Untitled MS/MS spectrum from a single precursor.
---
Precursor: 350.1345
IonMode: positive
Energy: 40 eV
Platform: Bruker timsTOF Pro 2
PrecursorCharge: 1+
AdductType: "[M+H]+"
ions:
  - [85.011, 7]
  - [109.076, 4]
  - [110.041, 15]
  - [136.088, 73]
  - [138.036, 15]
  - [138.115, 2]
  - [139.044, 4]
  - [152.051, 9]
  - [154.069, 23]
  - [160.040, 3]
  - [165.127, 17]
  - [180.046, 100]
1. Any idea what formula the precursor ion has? C17H21FN3O2S+
2. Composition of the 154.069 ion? C8H12NS+
3. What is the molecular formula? C17H20FN3O2S
4. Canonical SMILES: c1(CCNC(=O)c2ccc(F)c(NC(C)=O)c2)csc(C(C)C)n1
5. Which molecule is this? 3-acetamido-4-fluoro-N-{2-[2-(propan-2-yl)-1,3-thiazol-4-yl]ethyl}benzamide
